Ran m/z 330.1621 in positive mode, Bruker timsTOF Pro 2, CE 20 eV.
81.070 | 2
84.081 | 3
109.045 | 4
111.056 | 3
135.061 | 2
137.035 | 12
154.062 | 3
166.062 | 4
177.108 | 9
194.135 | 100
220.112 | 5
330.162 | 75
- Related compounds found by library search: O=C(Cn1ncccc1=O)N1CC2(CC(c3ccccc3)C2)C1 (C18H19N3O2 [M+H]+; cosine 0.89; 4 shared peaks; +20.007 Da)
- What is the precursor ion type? [M+H]+
- Write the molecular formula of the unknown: C18H20FN3O2
- Molecular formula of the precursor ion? C18H21FN3O2+
- What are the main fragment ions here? 194.135 C12H17FN+; 177.108 C12H14F+; 166.062 C7H8N3O2+; 154.062 C6H8N3O2+; 137.035 C6H5N2O2+; 111.056 C5H7N2O+; 109.045 C7H6F+; 84.081 C5H10N+
- Hallmark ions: 109.045 = fluorobenzyl
- Structural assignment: c1ccc(F)cc1CC1(C)CCCN1C(=O)c1cc(C(N)=O)c[nH]1
- Which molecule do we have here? 5-{2-[(3-fluorophenyl)methyl]-2-methylpyrrolidine-1-carbonyl}-1H-pyrrole-3-carboxamide
